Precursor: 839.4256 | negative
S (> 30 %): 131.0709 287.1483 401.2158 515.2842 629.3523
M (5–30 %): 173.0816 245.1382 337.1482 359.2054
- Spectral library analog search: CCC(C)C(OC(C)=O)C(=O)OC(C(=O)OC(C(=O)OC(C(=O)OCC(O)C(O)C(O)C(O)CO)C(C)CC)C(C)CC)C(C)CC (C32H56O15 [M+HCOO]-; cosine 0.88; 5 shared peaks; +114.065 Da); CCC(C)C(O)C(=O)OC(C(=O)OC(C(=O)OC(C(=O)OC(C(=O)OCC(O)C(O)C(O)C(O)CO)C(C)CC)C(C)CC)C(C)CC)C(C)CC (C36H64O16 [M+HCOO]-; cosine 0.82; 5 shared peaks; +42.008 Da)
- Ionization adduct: [M+HCOO]-
- Which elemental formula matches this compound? C38H66O17
- Seeing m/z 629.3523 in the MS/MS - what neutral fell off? C7H14O7
- What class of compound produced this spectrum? Hexacarboxylic acids and derivatives
- What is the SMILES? CC(CC)C(OC(C)=O)C(=O)OC(C(=O)OC(C(=O)OC(C(=O)OC(C(=O)OCC(O)C(O)C(O)C(O)CO)C(C)CC)C(C)CC)C(C)CC)C(C)CC
- MS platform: Orbitrap ID-X
- Energy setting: NCE 15
